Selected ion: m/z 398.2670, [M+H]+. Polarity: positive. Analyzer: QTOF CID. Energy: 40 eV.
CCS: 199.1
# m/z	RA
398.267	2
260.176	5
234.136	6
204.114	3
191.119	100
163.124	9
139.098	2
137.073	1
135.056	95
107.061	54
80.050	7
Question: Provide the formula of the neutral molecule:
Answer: C21H31N7O
Question: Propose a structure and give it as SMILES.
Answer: CCC(C)n1ncc(C(=O)N2CCC(N(C)Cc3nccc(N)n3)C2)c1C1CC1
